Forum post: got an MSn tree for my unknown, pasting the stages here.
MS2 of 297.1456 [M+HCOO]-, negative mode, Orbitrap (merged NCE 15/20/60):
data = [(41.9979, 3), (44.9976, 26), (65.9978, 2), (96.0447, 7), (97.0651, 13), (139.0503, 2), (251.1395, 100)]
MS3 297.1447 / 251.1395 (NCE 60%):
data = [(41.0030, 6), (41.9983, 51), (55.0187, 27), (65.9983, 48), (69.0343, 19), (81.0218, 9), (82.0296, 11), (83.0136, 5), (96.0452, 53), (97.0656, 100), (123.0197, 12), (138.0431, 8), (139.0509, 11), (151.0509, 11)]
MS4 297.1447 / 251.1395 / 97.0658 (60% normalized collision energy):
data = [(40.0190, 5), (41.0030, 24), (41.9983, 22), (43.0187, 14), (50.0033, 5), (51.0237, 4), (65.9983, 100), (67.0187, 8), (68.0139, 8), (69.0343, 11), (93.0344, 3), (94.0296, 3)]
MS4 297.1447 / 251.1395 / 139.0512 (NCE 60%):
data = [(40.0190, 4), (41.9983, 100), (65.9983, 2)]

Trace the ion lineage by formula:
C14H21N2O5-, minus CH2O2 gives C13H19N2O3-, minus C7H10N2O2 gives C6H9O-
C14H21N2O5-, minus CH2O2 gives C13H19N2O3-, minus C7H12O gives C6H7N2O2-
Question: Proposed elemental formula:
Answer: C13H20N2O3
Question: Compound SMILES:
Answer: Cc1noc(C)c1C(=O)NCC1(CO)CCCC1
